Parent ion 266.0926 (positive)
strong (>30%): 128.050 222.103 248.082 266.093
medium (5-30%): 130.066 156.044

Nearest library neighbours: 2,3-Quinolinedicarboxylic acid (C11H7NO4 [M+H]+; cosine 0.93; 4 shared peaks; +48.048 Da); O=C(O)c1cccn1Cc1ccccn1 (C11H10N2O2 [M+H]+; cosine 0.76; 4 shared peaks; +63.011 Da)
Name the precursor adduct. [M+H]+
Possible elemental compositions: C7H13ClFN7O (-0.3 ppm), C15H11N3O2 (+0.7 ppm), C13H10F3N3 (+10.0 ppm); 24 CHNOPSFCl formulas within 10 ppm
Best-fit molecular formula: C15H11N3O2
Compound: N-(4-hydroxypyridin-3-yl)isoquinoline-1-carboxamide
SMILES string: O=C(Nc1cnccc1O)c1nccc2ccccc12
MS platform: Bruker timsTOF Pro 2
Energy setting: 20 eV
Collision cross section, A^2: 159.2
